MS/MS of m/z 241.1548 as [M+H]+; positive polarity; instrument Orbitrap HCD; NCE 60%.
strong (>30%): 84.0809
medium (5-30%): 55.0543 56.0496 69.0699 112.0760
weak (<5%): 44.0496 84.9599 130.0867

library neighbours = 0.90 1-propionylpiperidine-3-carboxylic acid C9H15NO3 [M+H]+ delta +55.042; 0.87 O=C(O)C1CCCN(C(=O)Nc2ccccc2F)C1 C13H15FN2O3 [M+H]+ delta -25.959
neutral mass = 240.1474
formula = C12H20N2O3
precursor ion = C12H21N2O3+
diagnostic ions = 84.0809 = tetrahydropyridinium (piperidine type)
smiles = O=C(O)C1CCCN(C(=O)NC2CCCC2)C1
